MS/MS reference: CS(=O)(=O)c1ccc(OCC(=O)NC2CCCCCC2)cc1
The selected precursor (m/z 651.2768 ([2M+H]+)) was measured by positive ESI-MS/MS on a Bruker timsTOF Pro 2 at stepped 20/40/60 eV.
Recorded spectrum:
**High (above 30% of base peak)** 230.048 [C9H12NO4S+] / 326.142 [C16H24NO4S+]
**Mid (5-30%)** 185.028 [C8H9O3S+]
**Low (below 5%)** 97.102 [C7H13+]
